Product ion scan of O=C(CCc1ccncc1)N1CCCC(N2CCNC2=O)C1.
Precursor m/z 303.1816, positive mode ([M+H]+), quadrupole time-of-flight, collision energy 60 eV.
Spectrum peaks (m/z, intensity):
strong (>30%): 106.0657
medium (5-30%): 77.0391 78.0341 84.0812
weak (<5%): 79.0546 80.0499 134.0609
